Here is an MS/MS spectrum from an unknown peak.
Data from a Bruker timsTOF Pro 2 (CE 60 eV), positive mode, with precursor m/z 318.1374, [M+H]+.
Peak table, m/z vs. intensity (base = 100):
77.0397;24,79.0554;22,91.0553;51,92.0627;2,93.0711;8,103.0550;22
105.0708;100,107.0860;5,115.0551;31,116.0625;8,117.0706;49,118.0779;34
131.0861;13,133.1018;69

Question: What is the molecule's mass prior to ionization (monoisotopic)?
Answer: 317.1297
Question: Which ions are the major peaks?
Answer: 133.1018 C10H13+; 118.0779 C9H10+; 117.0706 C9H9+; 115.0551 C9H7+; 77.0397 C6H5+
Question: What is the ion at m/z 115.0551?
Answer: C9H7+
Question: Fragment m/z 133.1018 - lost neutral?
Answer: C4H11NO5S
Question: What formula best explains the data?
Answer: C14H23NO5S
Question: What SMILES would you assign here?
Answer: Cc1cc(C)c(C)c(S(=O)(=O)NCC(O)(CO)CO)c1C
